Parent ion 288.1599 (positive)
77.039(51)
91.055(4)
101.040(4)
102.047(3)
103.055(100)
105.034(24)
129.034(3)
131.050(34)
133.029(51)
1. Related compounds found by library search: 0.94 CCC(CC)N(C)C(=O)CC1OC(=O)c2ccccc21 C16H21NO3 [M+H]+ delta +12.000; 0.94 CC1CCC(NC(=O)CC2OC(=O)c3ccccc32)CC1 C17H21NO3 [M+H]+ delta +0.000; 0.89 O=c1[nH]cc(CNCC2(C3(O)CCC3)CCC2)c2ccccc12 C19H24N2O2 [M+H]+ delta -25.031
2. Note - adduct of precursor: [M+H]+
3. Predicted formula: C17H21NO3
4. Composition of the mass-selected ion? C17H22NO3+
5. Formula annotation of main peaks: 133.029 C8H5O2+, 103.055 C8H7+, 77.039 C6H5+
6. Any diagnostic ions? 105.034 = benzoyl, 91.055 = benzyl/tropylium, 77.039 = phenyl
7. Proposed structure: O=C(CC1OC(=O)c2ccccc21)NC1CCCCCC1
8. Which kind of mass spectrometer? Bruker timsTOF Pro 2
9. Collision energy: 60 eV
10. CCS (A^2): 172.9
